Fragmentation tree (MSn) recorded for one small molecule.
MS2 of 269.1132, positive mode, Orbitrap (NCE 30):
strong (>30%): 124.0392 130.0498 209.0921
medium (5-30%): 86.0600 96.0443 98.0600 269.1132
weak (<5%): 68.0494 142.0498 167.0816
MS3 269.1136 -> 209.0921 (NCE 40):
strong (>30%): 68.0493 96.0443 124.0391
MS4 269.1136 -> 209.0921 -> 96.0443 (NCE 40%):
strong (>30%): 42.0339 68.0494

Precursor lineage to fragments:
C12H17N2O5+ -(C2H4O2)-> C10H13N2O3+ -(C5H7NO2)-> C5H6NO+
- PRECURSOR_TYPE: [M+H]+
- Based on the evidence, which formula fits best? C12H16N2O5
- Candidate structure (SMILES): Cc1nc(C)c(C(=O)N2CCOCC2CC(=O)O)o1
